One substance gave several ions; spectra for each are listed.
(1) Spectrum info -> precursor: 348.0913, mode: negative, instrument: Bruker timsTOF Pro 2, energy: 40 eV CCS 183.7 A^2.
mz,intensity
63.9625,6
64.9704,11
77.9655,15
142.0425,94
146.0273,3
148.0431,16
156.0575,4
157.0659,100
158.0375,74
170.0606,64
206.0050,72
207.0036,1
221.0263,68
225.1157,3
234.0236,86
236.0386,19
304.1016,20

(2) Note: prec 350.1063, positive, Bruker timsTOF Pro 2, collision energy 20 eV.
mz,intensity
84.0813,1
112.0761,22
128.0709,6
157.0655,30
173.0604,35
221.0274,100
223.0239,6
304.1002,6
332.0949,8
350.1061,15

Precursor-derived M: 349.0986 from 348.0913 as [M-H]-; 349.0990 from 350.1063 as [M+H]+.
Neutral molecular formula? C17H19NO5S
Determine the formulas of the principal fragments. from the [M+H]+ precursor, 332.0949 C17H18NO4S+, 304.1002 C16H18NO3S+, 221.0274 C11H9O3S+, 157.0655 C11H9O+, 112.0761 C6H10NO+
Molecular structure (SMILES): COc1ccc(S(=O)(=O)N2CCC(C(=O)O)CC2)c2ccccc12
What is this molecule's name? 1-[(4-methoxynaphthalen-1-yl)sulfonyl]piperidine-4-carboxylic acid
